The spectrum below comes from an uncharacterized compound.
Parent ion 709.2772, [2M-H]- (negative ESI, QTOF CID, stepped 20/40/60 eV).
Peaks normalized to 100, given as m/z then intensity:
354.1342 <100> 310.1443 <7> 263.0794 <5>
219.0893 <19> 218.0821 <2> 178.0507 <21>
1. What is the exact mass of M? 355.1420
2. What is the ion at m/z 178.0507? C9H8NO3-
3. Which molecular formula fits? C20H21NO5
4. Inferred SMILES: COc1cc(C(=O)N2CCC(C(=O)O)C2)ccc1OCc1ccccc1
